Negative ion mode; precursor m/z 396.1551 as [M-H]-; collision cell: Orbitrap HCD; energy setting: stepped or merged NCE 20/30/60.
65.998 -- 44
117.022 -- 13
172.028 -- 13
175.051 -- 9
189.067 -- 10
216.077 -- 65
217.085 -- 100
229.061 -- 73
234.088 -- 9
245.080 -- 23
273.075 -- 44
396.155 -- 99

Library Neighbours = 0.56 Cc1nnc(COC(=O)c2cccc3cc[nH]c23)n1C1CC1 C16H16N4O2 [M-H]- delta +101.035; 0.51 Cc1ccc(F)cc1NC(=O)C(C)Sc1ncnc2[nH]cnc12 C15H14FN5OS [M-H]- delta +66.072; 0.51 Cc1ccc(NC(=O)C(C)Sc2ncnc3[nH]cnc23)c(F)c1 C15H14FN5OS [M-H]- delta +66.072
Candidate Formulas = C21H23N3O5 (-3.5 ppm), C11H27ClF3N7OS (-3.7 ppm), C13H24FN5O8 (+3.7 ppm), C21H29ClFNOS (-4.7 ppm), C15H28ClF4NO4 (-4.8 ppm); 58 CHNOPSFCl formulas within 5 ppm
Formula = C21H23N3O5
Smiles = O=c1c(NC(CC)c2ccc(C)o2)c(Nc2cccc(C(=O)N(C)C)c2O)c1=O
Name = Navarixin
